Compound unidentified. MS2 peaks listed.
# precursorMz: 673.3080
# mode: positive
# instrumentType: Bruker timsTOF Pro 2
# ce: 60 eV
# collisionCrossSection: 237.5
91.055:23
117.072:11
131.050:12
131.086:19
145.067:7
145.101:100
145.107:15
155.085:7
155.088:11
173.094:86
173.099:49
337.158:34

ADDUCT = [2M+H]+
NEUTRAL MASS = 336.1508
PRECURSOR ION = C34H49N4O6S2+
FORMULA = C17H24N2O3S
SMILES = N(C1CCN(C(=O)C2(CCc3ccccc3)CC2)C1)S(C)(=O)=O
